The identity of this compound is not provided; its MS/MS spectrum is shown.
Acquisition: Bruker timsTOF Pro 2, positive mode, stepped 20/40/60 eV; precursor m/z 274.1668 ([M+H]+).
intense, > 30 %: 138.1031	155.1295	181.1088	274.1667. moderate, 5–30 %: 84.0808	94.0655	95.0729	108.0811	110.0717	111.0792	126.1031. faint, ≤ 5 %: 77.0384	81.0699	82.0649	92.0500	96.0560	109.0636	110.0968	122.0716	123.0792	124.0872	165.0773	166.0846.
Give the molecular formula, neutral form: C14H19N5O. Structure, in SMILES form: C(C)(C)c1nnc(CNC(=O)Nc2ccccc2)n1C.
